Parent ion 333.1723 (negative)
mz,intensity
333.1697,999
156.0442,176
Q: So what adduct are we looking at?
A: [M-H]-
Q: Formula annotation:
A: C20H22N4O
Q: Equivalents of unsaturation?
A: 12
Q: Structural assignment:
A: N#Cc1ccc(CCC(=O)NCC2CCCN2c2ccccn2)cc1
Q: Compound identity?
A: 3-(4-cyanophenyl)-N-((1-(pyridin-2-yl)pyrrolidin-2-yl)methyl)propanamide
Q: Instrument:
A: Orbitrap ID-X
Q: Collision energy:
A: NCE 20%
